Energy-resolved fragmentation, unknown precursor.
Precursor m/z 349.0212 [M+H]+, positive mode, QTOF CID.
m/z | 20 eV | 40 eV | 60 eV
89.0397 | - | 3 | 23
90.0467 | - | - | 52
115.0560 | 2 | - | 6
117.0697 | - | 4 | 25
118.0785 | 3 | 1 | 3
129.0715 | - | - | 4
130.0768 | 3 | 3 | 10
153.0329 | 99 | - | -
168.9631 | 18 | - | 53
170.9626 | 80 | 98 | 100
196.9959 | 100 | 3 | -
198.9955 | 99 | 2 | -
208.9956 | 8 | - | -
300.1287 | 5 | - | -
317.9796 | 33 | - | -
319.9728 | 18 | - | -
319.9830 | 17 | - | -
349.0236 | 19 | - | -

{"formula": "C12H17BrN2O3S", "smiles": "CNS(=O)(=O)CC(=O)NC(C)Cc1ccccc1Br"}
